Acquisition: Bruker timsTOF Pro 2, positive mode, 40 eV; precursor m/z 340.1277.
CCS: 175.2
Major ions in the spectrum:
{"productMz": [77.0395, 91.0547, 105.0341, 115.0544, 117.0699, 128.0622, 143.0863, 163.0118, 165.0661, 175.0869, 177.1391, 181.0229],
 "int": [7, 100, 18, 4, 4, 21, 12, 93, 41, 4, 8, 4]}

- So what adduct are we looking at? [M+H]+
- Which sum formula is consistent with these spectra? C16H16F3N3O2
- Proposed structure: O=C(NC1CC(CO)(c2ccccc2)C1)c1nc[nH]c1C(F)(F)F
- Which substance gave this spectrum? N-[(1r,3r)-3-(hydroxymethyl)-3-phenylcyclobutyl]-5-(trifluoromethyl)-1H-imidazole-4-carboxamide
